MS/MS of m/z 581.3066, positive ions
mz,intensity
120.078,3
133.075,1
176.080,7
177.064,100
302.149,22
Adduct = [2M+Na]+
Formula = C14H21N3O3
Name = 1-[2-(3,5-dimethyl-1H-pyrazol-1-yl)acetamido]cyclohexane-1-carboxylic acid
Smiles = Cc1cc(C)n(CC(=O)NC2(C(=O)O)CCCCC2)n1
Instrument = Bruker timsTOF Pro 2
Collision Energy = 60 eV
Ccs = 230.4
